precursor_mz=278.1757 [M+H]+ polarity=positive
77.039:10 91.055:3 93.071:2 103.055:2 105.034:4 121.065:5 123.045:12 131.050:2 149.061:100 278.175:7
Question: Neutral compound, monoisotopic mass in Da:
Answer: 277.1678
Question: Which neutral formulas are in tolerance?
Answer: C13H24FNO4 (-1.9 ppm), C16H23NO3 (+2.3 ppm), C10H24N5O2P (+6.0 ppm), C14H20FN5 (-6.7 ppm), C9H20FN7O2 (+7.8 ppm); 9 CHNOPSFCl formulas within 10 ppm
Question: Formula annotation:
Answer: C16H23NO3
Question: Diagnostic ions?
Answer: 91.055 = benzyl/tropylium; 77.039 = phenyl
Question: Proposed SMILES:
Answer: CC(O)C1CCCCN1Cc1ccc2c(c1)OCCO2
Question: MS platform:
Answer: Bruker timsTOF Pro 2
Question: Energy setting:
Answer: stepped 20/40/60 eV
Question: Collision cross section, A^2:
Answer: 165.1
